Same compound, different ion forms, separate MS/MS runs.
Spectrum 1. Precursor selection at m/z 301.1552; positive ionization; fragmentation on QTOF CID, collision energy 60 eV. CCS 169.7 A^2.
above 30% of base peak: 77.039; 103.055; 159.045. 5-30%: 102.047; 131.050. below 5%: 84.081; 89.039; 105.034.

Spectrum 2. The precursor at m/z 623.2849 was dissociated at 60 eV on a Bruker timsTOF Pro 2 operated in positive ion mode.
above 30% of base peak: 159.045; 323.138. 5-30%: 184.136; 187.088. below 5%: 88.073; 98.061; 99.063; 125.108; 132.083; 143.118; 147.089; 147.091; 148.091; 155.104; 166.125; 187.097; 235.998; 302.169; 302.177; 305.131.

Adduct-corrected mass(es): 300.1479 from 301.1552 as [M+H]+; 300.1478 from 623.2849 as [2M+Na]+.
Neutral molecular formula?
C17H20N2O3
Q: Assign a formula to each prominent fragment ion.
from the [2M+Na]+ precursor, 323.138 C17H20N2NaO3+, 187.088 C11H11N2O+, 159.045 C10H7O2+
Which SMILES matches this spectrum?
N(C)(C(=O)c1c(C)oc2ccccc12)C1CCCCNC1=O
